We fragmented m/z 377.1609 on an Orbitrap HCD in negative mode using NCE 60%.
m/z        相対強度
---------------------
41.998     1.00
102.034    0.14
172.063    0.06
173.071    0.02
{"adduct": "[M-H]-", "neutral_mass": "378.1692", "candidate_formulas": "C10H24F2N6O7 (+1.9 ppm), C21H22N4O3 (-2.7 ppm), C11H23ClF4N8 (+3.0 ppm), C14H27F4N2O3P (-3.6 ppm); 46 CHNOPSFCl formulas within 5 ppm", "formula": "C21H22N4O3", "precursor_ion": "C21H21N4O3-", "fragments": "172.063 C10H8N2O-, 102.034 C7H4N-, 41.998 CNO-", "smiles": "CCOc1ncc(C)c2c1C(c1ccc(C#N)cc1OC)C(C(N)=O)=C(C)N2", "name": "Finerenone"}
